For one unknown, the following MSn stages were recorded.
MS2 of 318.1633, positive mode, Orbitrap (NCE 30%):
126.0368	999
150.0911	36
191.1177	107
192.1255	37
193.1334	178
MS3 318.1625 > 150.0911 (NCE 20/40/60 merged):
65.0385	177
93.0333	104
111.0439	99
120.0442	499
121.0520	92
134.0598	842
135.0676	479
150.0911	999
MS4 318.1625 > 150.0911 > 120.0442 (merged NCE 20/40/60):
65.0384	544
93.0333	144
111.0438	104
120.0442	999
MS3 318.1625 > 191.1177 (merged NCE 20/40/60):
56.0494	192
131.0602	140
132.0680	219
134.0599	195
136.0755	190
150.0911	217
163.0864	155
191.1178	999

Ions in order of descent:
C17H24N3OS+ -(C8H12N2S)-> C9H12NO+ -(C2H6)-> C7H6NO+
C17H24N3OS+ -(C6H9NS)-> C11H15N2O+
1. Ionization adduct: [M+H]+
2. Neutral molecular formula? C17H23N3OS
3. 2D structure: COc1ccccc1N1CCN(Cc2sc(C)nc2C)CC1
4. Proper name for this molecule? 1-[(2,4-dimethyl-1,3-thiazol-5-yl)methyl]-4-(2-methoxyphenyl)piperazine
